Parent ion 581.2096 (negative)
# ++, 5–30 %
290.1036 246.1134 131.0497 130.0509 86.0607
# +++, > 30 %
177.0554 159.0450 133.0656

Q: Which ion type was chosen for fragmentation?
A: [2M-H]-
Q: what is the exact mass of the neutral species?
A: 291.1107
Q: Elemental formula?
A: C15H17NO5
Q: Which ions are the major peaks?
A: 159.0450 C10H7O2-; 133.0656 C9H9O-; 130.0509 C5H8NO3-
Q: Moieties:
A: carboxylic acid, amide, benzene ring, morpholine
Q: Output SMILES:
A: O=C(O)C1COCCN1C(=O)C1COc2ccccc2C1
Q: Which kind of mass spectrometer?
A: Bruker timsTOF Pro 2
Q: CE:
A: 60 eV
Q: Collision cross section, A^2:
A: 227.2
